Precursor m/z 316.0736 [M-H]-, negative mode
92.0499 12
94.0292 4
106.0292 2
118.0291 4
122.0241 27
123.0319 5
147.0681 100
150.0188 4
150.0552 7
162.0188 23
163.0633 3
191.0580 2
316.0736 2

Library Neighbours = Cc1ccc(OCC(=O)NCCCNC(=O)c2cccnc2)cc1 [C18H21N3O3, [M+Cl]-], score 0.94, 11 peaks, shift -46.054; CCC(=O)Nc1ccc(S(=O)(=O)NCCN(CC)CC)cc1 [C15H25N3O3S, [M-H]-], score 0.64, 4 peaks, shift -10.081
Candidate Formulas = C9H20ClN3O5S (-1.1 ppm), C10H13ClFN7O2 (+1.7 ppm), C17H16ClNO3 (-3.1 ppm); 30 CHNOPSFCl formulas within 5 ppm
Formula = C17H16ClNO3
Fragments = 162.0188 C8H4NO3-; 150.0552 C8H8NO2-; 147.0681 C9H9NO-; 118.0291 C7H4NO-; 92.0499 C6H6N-
Groups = ester, amide, benzene ring, aryl chloride
Smiles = CCC(=O)Nc1ccc(C(=O)OCc2ccccc2Cl)cc1
Name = 2-chlorobenzyl 4-(propionylamino)benzoate
Instrument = Orbitrap ID-X
Collision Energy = 45% (normalized)
